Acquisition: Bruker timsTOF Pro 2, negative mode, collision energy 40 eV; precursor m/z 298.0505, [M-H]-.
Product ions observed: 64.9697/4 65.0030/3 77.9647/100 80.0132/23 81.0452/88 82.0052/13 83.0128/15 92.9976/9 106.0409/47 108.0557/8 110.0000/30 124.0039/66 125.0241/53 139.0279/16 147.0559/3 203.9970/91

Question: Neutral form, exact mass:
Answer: 299.0576
Question: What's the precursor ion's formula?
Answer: C11H12N3O5S-
Question: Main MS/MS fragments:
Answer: 203.9970 C6H6NO5S-, 125.0241 C6H5O3-, 83.0128 C4H3O2-, 81.0452 C4H5N2-, 77.9647 NO2S-
Question: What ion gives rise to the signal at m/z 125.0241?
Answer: C6H5O3-
Question: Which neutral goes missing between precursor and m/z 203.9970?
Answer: C5H6N2
Question: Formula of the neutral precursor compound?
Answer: C11H13N3O5S
Question: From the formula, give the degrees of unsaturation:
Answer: 7
Question: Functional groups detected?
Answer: ester; methoxy; sulfonamide; furan; pyrazole
Question: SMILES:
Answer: COC(=O)c1ccc(S(=O)(=O)NCc2c[nH]nc2C)o1
